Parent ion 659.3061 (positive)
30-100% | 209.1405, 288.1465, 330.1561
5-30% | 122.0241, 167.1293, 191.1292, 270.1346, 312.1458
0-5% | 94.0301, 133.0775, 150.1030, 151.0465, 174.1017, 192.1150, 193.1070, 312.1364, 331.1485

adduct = [2M+H]+
neutral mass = 329.1488
formula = C16H19N5O3
fragments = 330.1561 C16H20N5O3+, 288.1465 C14H18N5O2+, 209.1405 C10H17N4O+, 191.1292 C10H15N4+, 122.0241 C6H4NO2+
smiles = CC(=O)Nc1c[nH]nc1C1CCCN(C(=O)c2cccnc2O)C1
instrument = Bruker timsTOF Pro 2
collision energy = 60 eV
ccs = 241.6
